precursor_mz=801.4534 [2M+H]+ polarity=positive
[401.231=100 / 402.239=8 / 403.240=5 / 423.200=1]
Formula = C20H28N6O3
Precursor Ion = C40H57N12O6+
Fragments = 401.231 C20H29N6O3+
Instrument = Bruker timsTOF Pro 2
Collision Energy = 20 eV
Ccs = 285.9
